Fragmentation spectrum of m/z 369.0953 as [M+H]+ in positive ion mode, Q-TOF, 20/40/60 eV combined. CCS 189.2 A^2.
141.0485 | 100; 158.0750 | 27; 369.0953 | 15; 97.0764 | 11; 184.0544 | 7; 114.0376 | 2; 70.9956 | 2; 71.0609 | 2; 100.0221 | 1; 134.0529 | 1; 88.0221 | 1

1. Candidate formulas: C15H25ClO4S2 (-0.7 ppm), C16H18ClFN4OS (+1.7 ppm), C19H17ClN4S (+4.8 ppm), C21H14F2O4 (+5.5 ppm), C18H19Cl2FN2O (+5.9 ppm); 148 CHNOPSFCl formulas within 10 ppm
2. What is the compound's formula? C16H18ClFN4OS
3. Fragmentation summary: 184.0544 C7H10N3OS+; 158.0750 C6H12N3S+; 141.0485 C6H9N2S+; 97.0764 C5H9N2+
4. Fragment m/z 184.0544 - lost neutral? C9H9ClFN
5. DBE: 9
6. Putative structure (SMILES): CN(C)c1nc(CNC(=O)NC2CC2c2ccc(Cl)c(F)c2)cs1
